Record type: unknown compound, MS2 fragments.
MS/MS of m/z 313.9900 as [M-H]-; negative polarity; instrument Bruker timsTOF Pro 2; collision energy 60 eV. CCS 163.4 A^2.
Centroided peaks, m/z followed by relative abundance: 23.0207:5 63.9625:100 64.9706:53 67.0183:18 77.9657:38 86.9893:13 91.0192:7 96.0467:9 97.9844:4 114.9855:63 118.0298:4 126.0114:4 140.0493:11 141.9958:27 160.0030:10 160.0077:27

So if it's [M-H]-, the molecule itself is 313.9900 + 1.0073 = 314.9973 Da.
Of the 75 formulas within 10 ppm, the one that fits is C12H10ClNO5S (+1.4 ppm, RDBE 8).
Main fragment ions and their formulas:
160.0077 C5H6NO3S-, loss of C7H3ClO2
141.9958 C5H4NO2S-, loss of C7H5ClO3
96.0467 C5H6NO-, loss of C7H3ClO4S
91.0192 C6H3O-, loss of C6H6ClNO4S
77.9657 NO2S-, loss of C12H9ClO3
67.0183 C4H3O-, loss of C8H6ClNO4S
64.9706 HO2S-, loss of C12H8ClNO3
63.9625 O2S-, loss of C12H9ClNO3
Fragment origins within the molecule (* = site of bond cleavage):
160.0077 *S(=O)(=O)NCc1ccco1
96.0467 *NCc1ccco1
77.9657 *NS(*)(=O)=O
67.0183 *c1ccco1
Formula C12H10ClNO5S - structure O=C(O)c1ccc(Cl)c(S(=O)(=O)NCc2ccco2)c1.
